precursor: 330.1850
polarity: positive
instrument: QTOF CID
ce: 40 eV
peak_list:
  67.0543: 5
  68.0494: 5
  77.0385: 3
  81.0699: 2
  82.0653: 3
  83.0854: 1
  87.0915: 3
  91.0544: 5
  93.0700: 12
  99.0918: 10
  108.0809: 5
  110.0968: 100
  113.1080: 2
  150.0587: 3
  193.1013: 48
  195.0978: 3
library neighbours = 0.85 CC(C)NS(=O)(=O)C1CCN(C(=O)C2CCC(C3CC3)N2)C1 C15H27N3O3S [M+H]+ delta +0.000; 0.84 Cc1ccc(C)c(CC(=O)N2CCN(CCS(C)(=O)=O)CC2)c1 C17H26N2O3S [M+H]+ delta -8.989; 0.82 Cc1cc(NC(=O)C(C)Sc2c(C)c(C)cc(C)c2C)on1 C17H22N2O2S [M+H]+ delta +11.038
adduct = [M+H]+
formula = C15H27N3O3S
rdbe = 4
smiles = CS(=O)(=O)CCN1CCN(C(=O)C2CCC(C3CC3)N2)CC1
